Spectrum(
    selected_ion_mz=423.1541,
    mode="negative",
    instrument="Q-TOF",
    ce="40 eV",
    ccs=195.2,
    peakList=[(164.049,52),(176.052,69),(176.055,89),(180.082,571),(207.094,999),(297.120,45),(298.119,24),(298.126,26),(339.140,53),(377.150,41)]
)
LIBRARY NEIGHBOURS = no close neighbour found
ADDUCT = [M+HCOO]-
CANDIDATE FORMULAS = C20H21F3N2O2 (+1.0 ppm), C13H27FO11 (+5.7 ppm), C22H28ClFS (-6.7 ppm), C18H29ClFO3P (+8.5 ppm); 100 CHNOPSFCl formulas within 10 ppm
FORMULA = C20H21F3N2O2
SMILES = c1cc(CNC(=O)CN2CC(O)CC2c2cc(F)ccc2F)cc(F)c1C
